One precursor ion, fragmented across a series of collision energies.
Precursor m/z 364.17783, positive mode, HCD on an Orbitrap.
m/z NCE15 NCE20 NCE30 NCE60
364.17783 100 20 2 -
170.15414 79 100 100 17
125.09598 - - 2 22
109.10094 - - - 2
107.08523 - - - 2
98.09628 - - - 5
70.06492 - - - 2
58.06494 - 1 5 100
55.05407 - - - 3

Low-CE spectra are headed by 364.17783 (C19H27ClN3O2+); high-CE spectra are headed by 58.06494 (C3H8N+).
adduct: [M+H]+
formula: C19H26ClN3O2
smiles: CC(C)C1(CO)CCCN(CCc2nc(-c3cccc(Cl)c3)no2)C1
